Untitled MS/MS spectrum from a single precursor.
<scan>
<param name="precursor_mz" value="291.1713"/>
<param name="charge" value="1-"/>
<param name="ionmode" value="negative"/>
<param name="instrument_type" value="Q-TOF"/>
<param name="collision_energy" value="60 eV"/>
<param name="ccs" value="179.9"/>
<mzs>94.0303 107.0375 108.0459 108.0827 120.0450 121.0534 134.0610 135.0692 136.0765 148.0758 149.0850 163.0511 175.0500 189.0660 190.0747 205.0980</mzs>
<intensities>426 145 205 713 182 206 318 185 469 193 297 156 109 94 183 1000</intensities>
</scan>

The [M-H]- assignment implies a neutral mass of 291.1713 + 1.0073 = 292.1786 Da.
formula_candidates=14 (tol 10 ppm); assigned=C16H24N2O3; error=-0.4 ppm; rdbe=6
Product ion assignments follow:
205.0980 C11H13N2O2-, loss of C5H10O
149.0850 C9H11NO-, loss of C7H12NO2
148.0758 C9H10NO-, loss of C7H13NO2
136.0765 C8H10NO-, loss of C8H13NO2
134.0610 C8H8NO-, loss of C8H15NO2
121.0534 C7H7NO-, loss of C9H16NO2
108.0827 C7H10N-, loss of C9H13NO3
108.0459 C6H6NO-, loss of C10H17NO2
94.0303 C5H4NO-, loss of C11H19NO2
Identified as CC(C)c1cc(C(=O)N(C)CC2CCCOC2)cc(O)n1 (molecular formula C16H24N2O3).
